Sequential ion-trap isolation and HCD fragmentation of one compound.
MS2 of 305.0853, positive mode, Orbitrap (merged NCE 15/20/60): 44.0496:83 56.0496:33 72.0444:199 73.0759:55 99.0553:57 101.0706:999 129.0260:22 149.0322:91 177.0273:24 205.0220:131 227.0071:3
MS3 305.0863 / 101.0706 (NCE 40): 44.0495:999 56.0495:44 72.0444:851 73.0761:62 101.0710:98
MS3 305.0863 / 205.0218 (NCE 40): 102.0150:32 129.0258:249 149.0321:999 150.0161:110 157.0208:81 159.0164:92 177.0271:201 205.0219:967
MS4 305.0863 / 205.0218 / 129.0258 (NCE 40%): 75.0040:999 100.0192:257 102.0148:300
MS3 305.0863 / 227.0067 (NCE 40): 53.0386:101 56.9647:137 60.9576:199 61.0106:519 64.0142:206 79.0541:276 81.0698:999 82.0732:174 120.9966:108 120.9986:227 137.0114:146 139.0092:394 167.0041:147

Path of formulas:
C11H12F3N4O3+, minus C7H3F3N2O2 gives C4H9N2O+
C11H12F3N4O3+, minus C4H8N2O gives C7H4F3N2O2+, minus C2HFO2 gives C5H3F2N2+
C11H12F3N4O3+, minus C2H10N2O gives C9H2F3N2O2+
Q: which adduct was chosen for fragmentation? [M+H]+. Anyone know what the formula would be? C11H11F3N4O3. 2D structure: O=C1CN(C(=O)Nc2cc(C(F)(F)F)c[nH]c2=O)CCN1.
